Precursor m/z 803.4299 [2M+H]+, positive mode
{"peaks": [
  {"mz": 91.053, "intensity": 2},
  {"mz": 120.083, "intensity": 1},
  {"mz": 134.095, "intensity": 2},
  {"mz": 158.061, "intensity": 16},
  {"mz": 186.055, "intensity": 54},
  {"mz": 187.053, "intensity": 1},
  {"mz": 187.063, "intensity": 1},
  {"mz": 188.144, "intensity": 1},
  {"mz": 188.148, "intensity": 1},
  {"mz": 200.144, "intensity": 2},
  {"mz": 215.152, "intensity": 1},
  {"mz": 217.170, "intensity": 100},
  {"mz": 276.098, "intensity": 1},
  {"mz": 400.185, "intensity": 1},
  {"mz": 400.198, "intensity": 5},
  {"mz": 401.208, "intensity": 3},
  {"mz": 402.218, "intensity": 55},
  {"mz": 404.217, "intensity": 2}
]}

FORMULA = C25H27N3O2
GROUPS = amide, tertiary amine, benzene ring, pyridine, pyrrolidine
SMILES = c1cccc2cc(CC(=O)N3CCC4(CCN(Cc5ccccc5)C4)C3)c(=O)[nH]c12
INSTRUMENT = Bruker timsTOF Pro 2
COLLISION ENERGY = 60 eV
CCS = 269.8
